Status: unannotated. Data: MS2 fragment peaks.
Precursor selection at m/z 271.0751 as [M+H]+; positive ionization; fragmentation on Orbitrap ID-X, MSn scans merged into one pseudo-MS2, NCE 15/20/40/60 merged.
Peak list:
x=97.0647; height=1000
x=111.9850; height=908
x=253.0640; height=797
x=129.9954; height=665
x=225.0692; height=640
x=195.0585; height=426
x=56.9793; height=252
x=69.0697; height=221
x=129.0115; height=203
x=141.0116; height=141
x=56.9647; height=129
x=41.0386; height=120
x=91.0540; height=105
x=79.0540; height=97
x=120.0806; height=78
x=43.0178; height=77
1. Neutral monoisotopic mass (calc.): 270.0674
2. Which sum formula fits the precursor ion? C11H15N2O4S+
3. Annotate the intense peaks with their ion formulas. 253.0640 C11H13N2O3S+, 225.0692 C10H13N2O2S+, 195.0585 C9H11N2OS+, 111.9850 C4H2NOS+, 97.0647 C6H9O+
4. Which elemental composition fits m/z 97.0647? C6H9O+
5. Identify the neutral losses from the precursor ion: H2O (water) to 253.0640; CH2O2 (formic acid (or H2O + CO)) to 225.0692
6. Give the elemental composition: C11H14N2O4S
7. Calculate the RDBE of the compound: 6
8. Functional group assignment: carboxylic acid, amide, thiazole
9. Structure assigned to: 4-{[(1,3-thiazol-4-yl)formamido]methyl}oxane-4-carboxylic acid
10. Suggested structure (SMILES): O=C(NCC1(C(=O)O)CCOCC1)c1cscn1
